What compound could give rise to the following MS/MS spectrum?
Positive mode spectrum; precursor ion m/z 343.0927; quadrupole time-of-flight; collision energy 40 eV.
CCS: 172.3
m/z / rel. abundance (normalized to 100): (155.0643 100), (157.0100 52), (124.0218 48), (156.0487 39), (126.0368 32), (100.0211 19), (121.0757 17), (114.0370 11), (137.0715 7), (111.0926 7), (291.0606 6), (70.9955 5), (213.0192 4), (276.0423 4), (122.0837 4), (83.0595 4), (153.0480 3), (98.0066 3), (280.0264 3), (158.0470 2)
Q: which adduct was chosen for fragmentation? [M+H]+. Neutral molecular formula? C15H16F2N2O3S. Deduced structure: COC(C)c1nc(CN(C)C(=O)c2c(O)cc(F)cc2F)cs1. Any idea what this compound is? 2,4-difluoro-6-hydroxy-N-{[2-(1-methoxyethyl)-1,3-thiazol-4-yl]methyl}-N-methylbenzamide.
